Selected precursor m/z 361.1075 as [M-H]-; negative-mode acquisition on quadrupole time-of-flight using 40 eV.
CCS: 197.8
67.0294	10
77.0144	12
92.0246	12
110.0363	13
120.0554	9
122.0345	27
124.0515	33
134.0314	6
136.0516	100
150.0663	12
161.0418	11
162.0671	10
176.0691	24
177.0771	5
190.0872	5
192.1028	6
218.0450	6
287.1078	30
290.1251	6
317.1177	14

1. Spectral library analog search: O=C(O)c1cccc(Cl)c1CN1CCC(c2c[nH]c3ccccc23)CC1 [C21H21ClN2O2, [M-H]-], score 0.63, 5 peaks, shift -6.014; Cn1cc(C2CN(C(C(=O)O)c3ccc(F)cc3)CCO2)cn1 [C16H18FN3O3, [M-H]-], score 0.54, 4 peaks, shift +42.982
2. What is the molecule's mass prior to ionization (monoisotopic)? 362.1146
3. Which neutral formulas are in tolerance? C17H19ClN4O3 (+0.6 ppm), C11H23FN2O8S (-3.1 ppm), C10H24ClFN6OS2 (+6.1 ppm); 114 CHNOPSFCl formulas within 10 ppm
4. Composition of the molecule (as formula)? C17H19ClN4O3
5. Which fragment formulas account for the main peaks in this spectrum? 287.1078 C15H16ClN4-, 136.0516 C6H6N3O-, 124.0515 C5H6N3O-
6. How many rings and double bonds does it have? 10
7. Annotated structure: COc1ccnc(N2CCN(Cc3cc(C(=O)O)ccc3Cl)CC2)n1
